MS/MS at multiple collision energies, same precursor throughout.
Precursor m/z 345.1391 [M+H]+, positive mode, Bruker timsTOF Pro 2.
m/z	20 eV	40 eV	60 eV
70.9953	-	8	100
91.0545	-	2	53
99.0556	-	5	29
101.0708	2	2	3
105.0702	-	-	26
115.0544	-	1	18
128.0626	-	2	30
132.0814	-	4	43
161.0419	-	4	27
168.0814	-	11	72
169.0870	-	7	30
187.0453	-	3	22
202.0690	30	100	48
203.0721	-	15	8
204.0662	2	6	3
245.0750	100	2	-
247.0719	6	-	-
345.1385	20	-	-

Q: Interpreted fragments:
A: 245.0750 C13H13N2OS+; 202.0690 C12H12NS+; 187.0453 C11H9NS+; 105.0702 C8H9+; 99.0556 C4H7N2O+; 91.0545 C7H7+
Q: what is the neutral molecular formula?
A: C17H20N4O2S
Q: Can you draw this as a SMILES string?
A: N1CCN(C(=O)NCc2csc(CCc3ccccc3)n2)CC1=O
